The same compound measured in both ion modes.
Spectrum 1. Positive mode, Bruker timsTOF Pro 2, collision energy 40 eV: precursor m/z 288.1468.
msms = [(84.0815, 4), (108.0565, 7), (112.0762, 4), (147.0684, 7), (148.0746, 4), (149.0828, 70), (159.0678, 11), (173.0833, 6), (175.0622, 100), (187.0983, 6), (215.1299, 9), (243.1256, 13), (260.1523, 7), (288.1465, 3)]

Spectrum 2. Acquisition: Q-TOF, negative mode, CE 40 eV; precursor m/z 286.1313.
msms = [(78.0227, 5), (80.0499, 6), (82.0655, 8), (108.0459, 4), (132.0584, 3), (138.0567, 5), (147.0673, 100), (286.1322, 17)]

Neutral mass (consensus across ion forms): 287.1395 from 288.1468 as [M+H]+; 287.1386 from 286.1313 as [M-H]-
formula: C14H17N5O2
fragments: from the [M+H]+ precursor, 243.1256 C13H15N4O+, 215.1299 C12H15N4+, 175.0622 C8H7N4O+, 159.0678 C8H7N4+, 149.0828 C7H9N4+
smiles: Cc1nc2ccc(NC(=O)C3CCCCC(=O)N3)cn2n1
